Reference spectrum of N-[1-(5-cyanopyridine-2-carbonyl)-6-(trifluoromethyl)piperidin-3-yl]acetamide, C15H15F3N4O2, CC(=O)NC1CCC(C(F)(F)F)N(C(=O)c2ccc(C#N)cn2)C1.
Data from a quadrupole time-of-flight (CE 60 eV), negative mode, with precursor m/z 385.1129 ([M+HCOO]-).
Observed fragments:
strong (>30%): 103.030
medium (5-30%): 108.046 135.057 145.038 147.055 153.027 157.028 161.016 167.048 192.057 196.052 199.055 201.059 202.043 207.070 209.046 209.081 212.063 220.052 227.047
